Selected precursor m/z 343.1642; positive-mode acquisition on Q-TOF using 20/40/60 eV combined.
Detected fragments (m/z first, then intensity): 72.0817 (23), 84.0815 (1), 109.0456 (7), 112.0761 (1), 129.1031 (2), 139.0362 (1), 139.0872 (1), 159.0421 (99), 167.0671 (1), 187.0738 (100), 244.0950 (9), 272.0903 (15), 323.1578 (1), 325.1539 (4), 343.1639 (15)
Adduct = [M+H]+
Neutral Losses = H2O (water) to 325.1539; C4H9N (pyrrolidine) to 272.0903
Formula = C17H21F3N2O2
Groups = amide; benzene ring; pyrrolidine; trifluoromethyl
Smiles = CC(C)(C(=O)NCC(=O)N1CCCC1)c1cccc(C(F)(F)F)c1
